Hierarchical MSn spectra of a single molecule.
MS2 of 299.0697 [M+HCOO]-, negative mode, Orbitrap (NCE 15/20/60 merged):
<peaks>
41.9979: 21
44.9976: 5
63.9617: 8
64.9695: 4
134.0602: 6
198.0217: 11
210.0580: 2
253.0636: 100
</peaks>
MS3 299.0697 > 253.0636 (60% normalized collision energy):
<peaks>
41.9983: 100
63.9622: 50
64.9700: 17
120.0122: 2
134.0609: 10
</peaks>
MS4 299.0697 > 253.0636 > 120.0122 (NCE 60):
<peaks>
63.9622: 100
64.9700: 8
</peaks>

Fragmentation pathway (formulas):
C12H15N2O5S- -(CH2O2)-> C11H13N2O3S- -(C8H7NO)-> C3H6NO2S-
Formula: C11H14N2O3S
Smiles: Cc1ccc(S(=O)(=O)NC2CC2)cc1C(N)=O
